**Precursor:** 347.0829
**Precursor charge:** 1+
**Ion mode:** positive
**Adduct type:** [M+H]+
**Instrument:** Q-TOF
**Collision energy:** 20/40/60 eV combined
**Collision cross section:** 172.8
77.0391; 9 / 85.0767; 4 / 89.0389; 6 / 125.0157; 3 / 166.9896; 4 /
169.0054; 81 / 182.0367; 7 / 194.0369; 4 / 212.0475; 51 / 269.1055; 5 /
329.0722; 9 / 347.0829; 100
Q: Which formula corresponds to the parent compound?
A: C14H19ClN2O4S
Q: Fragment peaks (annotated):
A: 329.0722 C14H18ClN2O3S+; 212.0475 C10H11ClNO2+; 182.0367 C9H9ClNO+; 169.0054 C8H6ClO2+; 77.0391 C6H5+
Q: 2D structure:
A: CC1CN(Cc2c(Cl)cccc2C(=O)O)CCN1S(C)(=O)=O
